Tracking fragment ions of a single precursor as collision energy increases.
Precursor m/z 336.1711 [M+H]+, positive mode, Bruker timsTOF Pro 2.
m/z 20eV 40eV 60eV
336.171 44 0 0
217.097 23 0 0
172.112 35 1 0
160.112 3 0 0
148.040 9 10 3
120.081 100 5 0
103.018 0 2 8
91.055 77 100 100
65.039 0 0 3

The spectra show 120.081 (C8H10N+) as the strongest signal at low energy, with 91.055 (C7H7+) taking its place at high energy.
1. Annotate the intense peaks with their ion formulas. 217.097 C12H13N2O2+; 172.112 C12H14N+; 120.081 C8H10N+; 91.055 C7H7+
2. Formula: C20H21N3O2
3. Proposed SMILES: NC(=O)c1ccc(C(=O)N2CC3(CCN3Cc3ccccc3)C2)cc1
